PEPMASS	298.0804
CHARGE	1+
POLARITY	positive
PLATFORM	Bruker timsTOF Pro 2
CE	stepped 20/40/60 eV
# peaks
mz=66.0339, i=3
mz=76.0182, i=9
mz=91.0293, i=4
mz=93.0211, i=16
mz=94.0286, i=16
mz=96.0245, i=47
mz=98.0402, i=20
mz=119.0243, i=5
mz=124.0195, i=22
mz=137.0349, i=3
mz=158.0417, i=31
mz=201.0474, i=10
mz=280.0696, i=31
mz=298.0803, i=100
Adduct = [M+H]+
Candidate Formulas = C13H10F3N3O2 (+2.1 ppm), C12H21Cl2NOS (+3.5 ppm), C10H14ClF6N (+4.1 ppm), C5H15ClF3N7S (-6.4 ppm), C8H13F2N5O3S (+8.1 ppm); 43 CHNOPSFCl formulas within 10 ppm
Formula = C13H10F3N3O2
Precursor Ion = C13H11F3N3O2+
Fragments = 280.0696 C13H9F3N3O+; 158.0417 C7H6F2NO+; 124.0195 C6H3FNO+; 98.0402 C5H5FN+; 96.0245 C5H3FN+
Smiles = O=C(Nc1cccc(OCC(F)F)n1)c1cncc(F)c1
